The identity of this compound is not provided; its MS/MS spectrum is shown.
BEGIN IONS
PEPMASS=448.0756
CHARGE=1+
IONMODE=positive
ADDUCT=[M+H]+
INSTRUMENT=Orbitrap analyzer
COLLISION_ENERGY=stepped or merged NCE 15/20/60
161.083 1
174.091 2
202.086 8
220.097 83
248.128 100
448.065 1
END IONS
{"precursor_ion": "C21H23BrNO5+", "fragments": "248.128 C14H18NO3+; 220.097 C12H14NO3+; 202.086 C12H12NO2+", "formula": "C21H22BrNO5", "rdbe": "11", "smiles": "CCOC(=O)C1=C(CC)NC2=C(C(=O)CCC2)C1c1cc2c(cc1Br)OCO2"}
